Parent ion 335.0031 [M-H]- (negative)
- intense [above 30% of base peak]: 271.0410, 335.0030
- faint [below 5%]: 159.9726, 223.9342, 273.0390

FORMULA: C12H14Cl2N2O3S
PRECURSOR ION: C12H13Cl2N2O3S-
FRAGMENTS: 223.9342 C6H4Cl2NO2S-
GROUPS: amide; sulfonamide; benzene ring; aryl chloride
SMILES: NC(=O)C1(NS(=O)(=O)c2cc(Cl)cc(Cl)c2)CCCC1
NAME: 1-(3,5-dichlorobenzenesulfonamido)cyclopentane-1-carboxamide
INSTRUMENT: Bruker timsTOF Pro 2
COLLISION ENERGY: 20 eV
CCS: 168.9
